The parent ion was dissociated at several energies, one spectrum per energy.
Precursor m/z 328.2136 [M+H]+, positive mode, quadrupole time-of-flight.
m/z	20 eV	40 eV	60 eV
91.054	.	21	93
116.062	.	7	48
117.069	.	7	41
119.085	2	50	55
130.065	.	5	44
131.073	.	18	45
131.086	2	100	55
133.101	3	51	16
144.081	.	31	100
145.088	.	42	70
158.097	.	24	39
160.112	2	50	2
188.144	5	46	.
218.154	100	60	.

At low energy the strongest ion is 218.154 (C14H20NO+), but at high energy 144.081 (C10H10N+) outgrows it.
FRAGMENTS: 218.154 C14H20NO+, 188.144 C13H18N+, 160.112 C11H14N+, 158.097 C11H12N+, 145.088 C10H11N+, 144.081 C10H10N+, 133.101 C10H13+, 131.086 C10H11+
FORMULA: C18H25N5O
SMILES: Cc1ccc(C)c(C2CN(Cc3nnnn3C3CC3)C(C)CO2)c1
